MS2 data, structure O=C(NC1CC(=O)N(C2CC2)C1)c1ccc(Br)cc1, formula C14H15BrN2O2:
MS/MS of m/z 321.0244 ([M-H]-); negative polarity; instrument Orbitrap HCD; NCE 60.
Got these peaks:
strong (>30%): 41.9980 [CNO-] 78.9183 [Br-]
medium (5-30%): 197.9551 [C7H5BrNO-]
